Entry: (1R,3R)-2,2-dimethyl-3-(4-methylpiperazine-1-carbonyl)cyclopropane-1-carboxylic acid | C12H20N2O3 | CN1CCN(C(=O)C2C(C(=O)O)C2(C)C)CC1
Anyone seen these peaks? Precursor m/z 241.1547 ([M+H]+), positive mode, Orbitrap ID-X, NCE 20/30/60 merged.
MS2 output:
DOMINANT [>30%]	223.1442 [C12H19N2O2+], 101.1072 [C5H13N2+]
INTERMEDIATE [5-30%]	67.0539 [C5H7+], 241.1547 [C12H21N2O3+], 58.0649 [C3H8N+], 141.0547 [C7H9O3+], 71.0489 [C4H7O+], 127.0866 [C6H11N2O+], 98.0837 [C5H10N2+], 113.0597 [C6H9O2+], 166.0864 [C9H12NO2+], 95.0490 [C6H7O+], 43.0177 [C2H3O+]
MINOR [<5%]	99.0915 [C5H11N2+], 70.0284 [C3H4NO+], 70.0648 [C4H8N+]
